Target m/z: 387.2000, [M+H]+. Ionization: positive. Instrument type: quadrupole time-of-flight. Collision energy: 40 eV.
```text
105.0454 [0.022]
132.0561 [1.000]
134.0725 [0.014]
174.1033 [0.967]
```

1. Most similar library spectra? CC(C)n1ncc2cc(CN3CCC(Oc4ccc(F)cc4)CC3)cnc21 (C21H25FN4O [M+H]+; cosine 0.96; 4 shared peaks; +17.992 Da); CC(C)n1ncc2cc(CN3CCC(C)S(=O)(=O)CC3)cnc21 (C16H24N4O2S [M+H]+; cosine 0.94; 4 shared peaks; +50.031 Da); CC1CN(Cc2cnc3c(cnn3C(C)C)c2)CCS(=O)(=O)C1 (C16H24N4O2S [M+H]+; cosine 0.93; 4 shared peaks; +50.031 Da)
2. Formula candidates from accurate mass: C18H33F3OS2 (+0.6 ppm), C21H24F2N4O (+2.3 ppm), C16H33ClFN2O3P (+6.7 ppm), C15H29ClF2N4O3 (+8.0 ppm), C23H27FO4 (+8.8 ppm); 80 CHNOPSFCl formulas within 10 ppm
3. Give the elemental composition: C21H24F2N4O
4. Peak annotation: 132.0561 C7H6N3+
5. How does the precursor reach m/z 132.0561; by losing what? C14H19F2NO
6. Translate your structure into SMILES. CC(C)n1ncc2cc(CN3CCC(Oc4ccc(F)cc4F)CC3)cnc21
